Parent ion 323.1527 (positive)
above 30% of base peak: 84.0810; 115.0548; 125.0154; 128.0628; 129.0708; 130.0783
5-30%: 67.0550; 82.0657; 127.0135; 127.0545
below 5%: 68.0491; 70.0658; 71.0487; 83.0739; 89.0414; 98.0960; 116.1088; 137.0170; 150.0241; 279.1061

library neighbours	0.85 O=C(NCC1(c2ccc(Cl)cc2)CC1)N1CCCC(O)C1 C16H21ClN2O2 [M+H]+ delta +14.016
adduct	[M+H]+
formula	C17H23ClN2O2
precursor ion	C17H24ClN2O2+
fragments	130.0783 C10H10+; 129.0708 C10H9+; 84.0810 C5H10N+
smiles	COC1CCN(C(=O)NC2CC(c3cccc(Cl)c3)C2)CC1
instrument	Bruker timsTOF Pro 2
collision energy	60 eV
ccs	186.7
